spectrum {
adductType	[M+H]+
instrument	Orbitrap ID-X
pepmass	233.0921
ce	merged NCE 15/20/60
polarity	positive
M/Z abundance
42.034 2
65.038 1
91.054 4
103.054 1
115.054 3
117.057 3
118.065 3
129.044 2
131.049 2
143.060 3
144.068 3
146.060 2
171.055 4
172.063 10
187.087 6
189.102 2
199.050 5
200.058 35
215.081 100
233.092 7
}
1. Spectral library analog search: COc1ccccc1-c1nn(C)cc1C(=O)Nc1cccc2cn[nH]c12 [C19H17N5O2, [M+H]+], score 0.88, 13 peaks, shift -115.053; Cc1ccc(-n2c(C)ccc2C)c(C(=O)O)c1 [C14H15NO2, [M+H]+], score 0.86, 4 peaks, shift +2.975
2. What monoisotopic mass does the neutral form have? 232.0848
3. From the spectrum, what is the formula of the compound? C12H12N2O3
4. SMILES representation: COc1ccccc1-c1nn(C)cc1C(=O)O
